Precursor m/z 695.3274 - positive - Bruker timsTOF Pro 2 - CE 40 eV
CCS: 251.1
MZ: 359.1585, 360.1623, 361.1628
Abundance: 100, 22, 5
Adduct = [2M+Na]+
Neutral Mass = 336.1685
Formula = C17H24N2O5
